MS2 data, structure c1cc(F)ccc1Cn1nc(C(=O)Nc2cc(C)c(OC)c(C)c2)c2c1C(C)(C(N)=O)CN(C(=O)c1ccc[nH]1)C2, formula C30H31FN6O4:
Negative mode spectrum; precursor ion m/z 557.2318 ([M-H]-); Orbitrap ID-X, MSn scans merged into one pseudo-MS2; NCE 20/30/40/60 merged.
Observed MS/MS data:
+++ (> 30 %): m/z 514.2244 [C29H29FN5O3-], 297.1344 [C16H17N4O2-]
++ (5–30 %): m/z 557.2305 [C30H30FN6O4-], 66.0344 [C4H4N-], 499.2004, 135.0683, 134.0718 [C7H8N3-], 109.0403 [C5H5N2O-], 162.0555 [C9H8NO2-], 363.1242
+ (≤ 5 %): m/z 254.1289 [C15H16N3O-], 41.9982 [CNO-]
